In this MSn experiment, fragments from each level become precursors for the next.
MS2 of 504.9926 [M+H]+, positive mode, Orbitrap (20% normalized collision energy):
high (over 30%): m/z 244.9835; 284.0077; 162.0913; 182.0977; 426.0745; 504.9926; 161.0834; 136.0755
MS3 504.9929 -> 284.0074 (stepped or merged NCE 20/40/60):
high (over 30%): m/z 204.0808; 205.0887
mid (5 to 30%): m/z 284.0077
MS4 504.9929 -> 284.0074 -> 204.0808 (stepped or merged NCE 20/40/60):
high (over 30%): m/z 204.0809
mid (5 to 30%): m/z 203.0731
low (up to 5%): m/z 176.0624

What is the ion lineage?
C22H20Br2FN2O+ -(C7H9BrFNO)-> C15H11BrN+
1. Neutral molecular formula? C22H19Br2FN2O
2. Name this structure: P7C3-A20
3. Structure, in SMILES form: c1ccc(OC)cc1NCC(F)Cn1c2ccc(Br)cc2c2cc(Br)ccc21
